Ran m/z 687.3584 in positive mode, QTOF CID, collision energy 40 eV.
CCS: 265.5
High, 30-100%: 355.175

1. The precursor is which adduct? [2M+Na]+
2. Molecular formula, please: C17H24N4O3
3. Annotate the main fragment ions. 355.175 C17H24N4NaO3+
